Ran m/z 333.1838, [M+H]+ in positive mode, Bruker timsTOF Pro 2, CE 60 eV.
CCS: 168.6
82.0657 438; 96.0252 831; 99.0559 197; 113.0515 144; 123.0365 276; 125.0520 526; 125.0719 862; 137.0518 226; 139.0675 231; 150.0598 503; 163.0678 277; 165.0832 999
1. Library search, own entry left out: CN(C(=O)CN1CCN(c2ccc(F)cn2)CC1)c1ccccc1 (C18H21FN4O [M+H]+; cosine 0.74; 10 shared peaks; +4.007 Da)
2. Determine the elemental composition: C16H21FN6O
3. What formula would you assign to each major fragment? 165.0832 C9H10FN2+; 163.0678 C9H8FN2+; 150.0598 C8H7FN2+; 125.0719 C6H9N2O+; 125.0520 C6H6FN2+; 123.0365 C6H4FN2+; 96.0252 C5H3FN+; 82.0657 C5H8N+
4. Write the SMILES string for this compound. O=C(NCCCn1ccnc1)NC1CCN(c2ncccc2F)C1
